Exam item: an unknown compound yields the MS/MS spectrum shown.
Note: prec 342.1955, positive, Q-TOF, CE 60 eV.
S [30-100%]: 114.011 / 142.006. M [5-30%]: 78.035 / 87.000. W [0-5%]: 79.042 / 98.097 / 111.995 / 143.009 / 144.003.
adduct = [M+H]+
precursor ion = C17H29ClN3O2+
fragments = 142.006 C6H5ClNO+; 114.011 C5H5ClN+; 78.035 C5H4N+
formula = C17H28ClN3O2
rdbe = 5
smiles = CC(C)N(CCO)CC1CCN(C(=O)c2cc(Cl)cn2C)CC1
